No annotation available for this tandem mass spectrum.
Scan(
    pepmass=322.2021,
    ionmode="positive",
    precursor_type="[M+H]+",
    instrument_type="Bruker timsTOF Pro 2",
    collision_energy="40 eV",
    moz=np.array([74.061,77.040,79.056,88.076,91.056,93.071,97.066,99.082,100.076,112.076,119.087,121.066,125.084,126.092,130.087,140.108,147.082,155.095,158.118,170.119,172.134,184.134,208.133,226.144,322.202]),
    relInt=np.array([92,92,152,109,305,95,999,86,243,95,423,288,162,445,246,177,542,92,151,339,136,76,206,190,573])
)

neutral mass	321.1940
precursor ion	C18H28NO4+
diagnostic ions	100.076 = methylene-morpholinium
formula	C18H27NO4
groups	alcohol, tertiary amine, benzene ring, morpholine
smiles	Cc1ccccc1OCC(O)CN1CCOC2(CCOCC2)C1
